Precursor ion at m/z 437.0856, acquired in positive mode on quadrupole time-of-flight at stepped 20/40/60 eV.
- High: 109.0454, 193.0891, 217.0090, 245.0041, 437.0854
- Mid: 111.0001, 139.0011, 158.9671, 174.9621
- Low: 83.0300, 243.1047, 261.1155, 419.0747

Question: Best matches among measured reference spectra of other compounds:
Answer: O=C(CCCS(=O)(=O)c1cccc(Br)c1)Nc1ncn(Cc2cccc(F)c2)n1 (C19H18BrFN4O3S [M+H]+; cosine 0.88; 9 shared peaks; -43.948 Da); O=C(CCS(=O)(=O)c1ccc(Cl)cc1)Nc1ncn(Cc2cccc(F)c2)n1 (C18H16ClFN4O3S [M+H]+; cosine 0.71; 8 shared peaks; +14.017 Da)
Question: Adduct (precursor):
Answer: [M+H]+
Question: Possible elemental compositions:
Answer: C19H18ClFN4O3S (+2.5 ppm), C17H23Cl2F4O2P (+7.9 ppm), C15H18ClF5N2O5 (-9.4 ppm); 331 CHNOPSFCl formulas within 10 ppm
Question: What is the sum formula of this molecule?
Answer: C19H18ClFN4O3S
Question: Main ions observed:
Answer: 245.0041 C10H10ClO3S+; 174.9621 C6H4ClO2S+; 109.0454 C7H6F+
Question: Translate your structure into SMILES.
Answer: C(CC(=O)Nc1ncn(Cc2cccc(F)c2)n1)CS(=O)(=O)c1ccc(Cl)cc1
